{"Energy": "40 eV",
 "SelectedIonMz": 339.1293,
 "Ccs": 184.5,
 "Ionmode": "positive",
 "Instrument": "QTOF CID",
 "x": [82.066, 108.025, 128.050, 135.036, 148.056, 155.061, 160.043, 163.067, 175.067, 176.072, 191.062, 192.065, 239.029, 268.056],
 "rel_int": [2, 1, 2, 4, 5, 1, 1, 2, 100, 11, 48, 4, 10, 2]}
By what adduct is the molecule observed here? [M+H]+. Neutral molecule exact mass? 338.1213. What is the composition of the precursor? C15H20FN4O2S+. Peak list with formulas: 239.029 C10H8FN2O2S+, 175.067 C10H8FN2+. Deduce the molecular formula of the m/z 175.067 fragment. C10H8FN2+. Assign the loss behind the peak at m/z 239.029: C5H12N2. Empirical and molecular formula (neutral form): C15H19FN4O2S. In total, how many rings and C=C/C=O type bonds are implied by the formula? 8. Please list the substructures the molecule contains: primary amine; sulfonamide; benzene ring; piperidine; pyrazole; aryl fluoride. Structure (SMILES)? Cc1cnn(-c2ccc(S(=O)(=O)N3CCC(N)CC3)cc2F)c1.
